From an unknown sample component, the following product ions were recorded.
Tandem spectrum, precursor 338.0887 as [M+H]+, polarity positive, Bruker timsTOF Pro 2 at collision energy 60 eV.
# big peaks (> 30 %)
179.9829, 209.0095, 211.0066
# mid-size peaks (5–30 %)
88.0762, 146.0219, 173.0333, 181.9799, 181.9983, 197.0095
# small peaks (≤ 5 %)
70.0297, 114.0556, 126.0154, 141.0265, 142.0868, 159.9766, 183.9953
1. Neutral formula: C13H15ClF3N3O2
2. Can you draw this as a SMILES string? O=C(CCNc1ncc(C(F)(F)F)cc1Cl)N1CCOCC1
